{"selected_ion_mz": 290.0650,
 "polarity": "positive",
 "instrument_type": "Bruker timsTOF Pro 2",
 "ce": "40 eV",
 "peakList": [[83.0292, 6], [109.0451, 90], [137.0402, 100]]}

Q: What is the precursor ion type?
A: [M+H-NH3]+
Q: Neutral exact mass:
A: 306.0838
Q: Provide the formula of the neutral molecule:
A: C15H15FN2O2S
Q: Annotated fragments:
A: 137.0402 C8H6FO+; 109.0451 C7H6F+
Q: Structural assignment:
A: Cc1ccc(F)cc1C(=O)Nc1sc(C)c(C)c1C(N)=O
